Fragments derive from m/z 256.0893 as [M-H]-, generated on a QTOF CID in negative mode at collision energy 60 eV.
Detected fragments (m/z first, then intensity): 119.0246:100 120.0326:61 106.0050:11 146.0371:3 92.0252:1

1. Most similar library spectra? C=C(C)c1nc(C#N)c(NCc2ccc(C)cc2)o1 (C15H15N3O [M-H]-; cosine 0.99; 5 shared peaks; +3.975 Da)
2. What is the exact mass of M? 257.0964
3. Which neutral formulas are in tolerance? C14H12FN3O (+0.5 ppm), C9H21ClNO3P (+7.1 ppm), C14H15N3S (-8.1 ppm), C8H17ClFN3O3 (+9.1 ppm); 20 CHNOPSFCl formulas within 10 ppm
4. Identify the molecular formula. C14H12FN3O
5. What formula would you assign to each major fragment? 146.0371 C7H4N3O-, 120.0326 C6H4N2O-, 119.0246 C6H3N2O-, 106.0050 C4N3O-
6. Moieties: nitrile; benzene ring; aryl fluoride
7. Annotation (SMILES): C=C(C)c1nc(C#N)c(NCc2ccc(F)cc2)o1
